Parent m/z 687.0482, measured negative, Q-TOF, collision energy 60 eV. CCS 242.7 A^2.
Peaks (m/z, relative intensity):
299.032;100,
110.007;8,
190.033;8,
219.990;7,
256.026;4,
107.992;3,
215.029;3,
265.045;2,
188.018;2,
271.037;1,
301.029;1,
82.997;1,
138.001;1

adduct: [2M-H]-
precursor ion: C32H23N4O6S4-
formula: C16H12N2O3S2
rdbe: 12
groups: carboxylic acid; amide; pyridine; thiophene
smiles: O=C(O)c1cccc(C(=O)NC(c2cccs2)c2cccs2)n1
name: 6-{[bis(thiophen-2-yl)methyl]carbamoyl}pyridine-2-carboxylic acid
